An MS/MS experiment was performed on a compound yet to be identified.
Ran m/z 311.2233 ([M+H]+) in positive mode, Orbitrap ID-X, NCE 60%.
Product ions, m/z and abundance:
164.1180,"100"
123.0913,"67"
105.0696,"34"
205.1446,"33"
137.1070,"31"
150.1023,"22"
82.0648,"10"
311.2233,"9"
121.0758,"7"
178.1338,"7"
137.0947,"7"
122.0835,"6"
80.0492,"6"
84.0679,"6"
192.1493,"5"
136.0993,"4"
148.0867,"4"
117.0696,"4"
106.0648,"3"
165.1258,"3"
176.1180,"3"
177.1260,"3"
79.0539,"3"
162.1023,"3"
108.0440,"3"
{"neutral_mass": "310.2157", "precursor_ion": "C19H27N4+", "fragments": "205.1446 C11H17N4+, 164.1180 C9H14N3+, 150.1023 C8H12N3+, 123.0913 C7H11N2+, 105.0696 C8H9+", "formula": "C19H26N4", "rdbe": "9", "groups": "tertiary amine, aniline nitrogen, benzene ring, piperazine, pyrimidine", "name": "2,4,5-trimethyl-6-[4-(2-phenylethyl)piperazin-1-yl]pyrimidine", "smiles": "Cc1nc(C)c(C)c(N2CCN(CCc3ccccc3)CC2)n1"}
